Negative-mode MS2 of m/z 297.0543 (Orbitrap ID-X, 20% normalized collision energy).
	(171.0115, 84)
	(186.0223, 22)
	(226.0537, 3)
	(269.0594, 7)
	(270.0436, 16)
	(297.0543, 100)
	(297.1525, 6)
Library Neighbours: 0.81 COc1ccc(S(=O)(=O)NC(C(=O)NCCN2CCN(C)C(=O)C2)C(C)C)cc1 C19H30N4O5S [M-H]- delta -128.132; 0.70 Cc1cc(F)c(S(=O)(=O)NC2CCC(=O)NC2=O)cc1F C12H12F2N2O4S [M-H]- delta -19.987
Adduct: [M-H]-
Formula: C12H14N2O5S
Fragments: 270.0436 C11H12NO5S-, 269.0594 C11H13N2O4S-, 226.0537 C10H12NO3S-, 186.0223 C7H8NO3S-, 171.0115 C7H7O3S-
Smiles: COc1ccc(S(=O)(=O)NC2CCC(=O)NC2=O)cc1
